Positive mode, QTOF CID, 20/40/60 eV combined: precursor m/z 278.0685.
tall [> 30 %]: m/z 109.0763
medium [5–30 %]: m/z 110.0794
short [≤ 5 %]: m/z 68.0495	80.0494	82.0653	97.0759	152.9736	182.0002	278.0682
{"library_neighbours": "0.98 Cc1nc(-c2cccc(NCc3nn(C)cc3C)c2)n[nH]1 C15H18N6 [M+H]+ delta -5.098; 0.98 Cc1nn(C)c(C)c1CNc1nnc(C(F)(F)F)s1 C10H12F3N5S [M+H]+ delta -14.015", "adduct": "[M+H]+", "candidate_formulas": "C8H13Cl2N7 (+1.0 ppm), C9H10F3N5S (+1.2 ppm), C9H8ClN9 (+7.6 ppm); 36 CHNOPSFCl formulas within 10 ppm", "formula": "C9H10F3N5S", "precursor_ion": "C9H11F3N5S+", "fragments": "182.0002 C4H3F3N3S+; 109.0763 C6H9N2+", "rdbe": "6", "smiles": "Cc1c(CNc2nnc(C(F)(F)F)s2)cnn1C"}
